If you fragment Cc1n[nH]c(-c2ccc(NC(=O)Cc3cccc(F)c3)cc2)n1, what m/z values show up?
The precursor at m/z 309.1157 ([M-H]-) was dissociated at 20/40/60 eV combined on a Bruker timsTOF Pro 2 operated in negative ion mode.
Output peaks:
89.040:2(C7H5-) 103.042:2 109.047:32(C7H6F-) 117.046:10 128.037:3(C8H4N2-) 129.046:21(C8H5N2-) 156.032:3 172.076:52 173.083:14(C9H9N4-) 199.063:100(C10H7N4O-)
309.116:97(C17H14FN4O-)
